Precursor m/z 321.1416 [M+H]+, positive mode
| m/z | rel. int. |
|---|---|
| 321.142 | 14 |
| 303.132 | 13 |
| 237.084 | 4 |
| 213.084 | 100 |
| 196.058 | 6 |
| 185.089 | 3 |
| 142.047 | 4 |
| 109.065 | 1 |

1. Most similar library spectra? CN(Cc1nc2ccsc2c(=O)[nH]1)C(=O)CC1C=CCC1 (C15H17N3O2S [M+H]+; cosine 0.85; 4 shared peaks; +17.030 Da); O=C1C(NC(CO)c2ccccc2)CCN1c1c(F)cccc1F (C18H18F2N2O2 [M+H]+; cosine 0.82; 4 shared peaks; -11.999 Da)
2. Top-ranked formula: C17H18F2N2O2
3. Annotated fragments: 303.132 C17H17F2N2O+; 237.084 C12H11F2N2O+; 213.084 C10H11F2N2O+; 196.058 C10H8F2NO+; 142.047 C7H6F2N+
4. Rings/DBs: 9
5. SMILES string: C1=CC(CC(=O)NC2CCN(c3c(F)cccc3F)C2=O)CC1
6. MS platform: Bruker timsTOF Pro 2
7. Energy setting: 20 eV
8. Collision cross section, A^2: 171.9
